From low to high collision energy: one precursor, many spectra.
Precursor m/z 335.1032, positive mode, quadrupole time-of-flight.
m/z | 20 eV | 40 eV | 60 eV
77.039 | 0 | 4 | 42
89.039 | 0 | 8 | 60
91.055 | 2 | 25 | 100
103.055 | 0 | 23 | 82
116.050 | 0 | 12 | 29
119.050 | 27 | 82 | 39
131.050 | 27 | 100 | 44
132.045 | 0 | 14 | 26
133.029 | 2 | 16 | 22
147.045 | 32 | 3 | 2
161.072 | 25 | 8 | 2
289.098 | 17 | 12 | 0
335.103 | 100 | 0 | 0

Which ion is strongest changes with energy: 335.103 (C19H15N2O4+) at the low end, 91.055 (C7H7+) at the high end.
1. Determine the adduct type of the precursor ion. [M+H]+
2. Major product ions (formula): 289.098 C18H13N2O2+, 161.072 C9H9N2O+, 147.045 C9H7O2+, 133.029 C8H5O2+, 132.045 C8H6NO+, 131.050 C9H7O+, 119.050 C8H7O+, 116.050 C8H6N+
3. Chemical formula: C19H14N2O4
4. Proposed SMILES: O=C1OC(C(=O)Nc2cccc(-c3cnco3)c2)Cc2ccccc21
